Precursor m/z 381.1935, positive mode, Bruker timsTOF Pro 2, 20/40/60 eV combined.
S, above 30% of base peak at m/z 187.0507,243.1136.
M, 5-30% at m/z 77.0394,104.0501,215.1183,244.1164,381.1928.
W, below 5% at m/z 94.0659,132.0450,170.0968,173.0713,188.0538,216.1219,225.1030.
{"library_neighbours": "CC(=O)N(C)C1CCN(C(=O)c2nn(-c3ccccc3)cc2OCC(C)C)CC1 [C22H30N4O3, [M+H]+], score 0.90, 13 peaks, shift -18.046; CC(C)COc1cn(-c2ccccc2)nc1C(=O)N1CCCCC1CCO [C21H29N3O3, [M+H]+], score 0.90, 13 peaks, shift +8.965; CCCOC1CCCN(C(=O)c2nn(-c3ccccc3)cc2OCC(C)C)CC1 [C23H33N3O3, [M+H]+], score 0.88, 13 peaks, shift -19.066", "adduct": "[M+H]+", "neutral_mass": "380.1848", "formula": "C21H24N4O3", "precursor_ion": "C21H25N4O3+", "diagnostic_ions": "77.0394 = phenyl", "smiles": "c1ccc(N(C)C(=O)c2nn(-c3ccccc3)cc2OCC(C)C)c(OC)n1"}
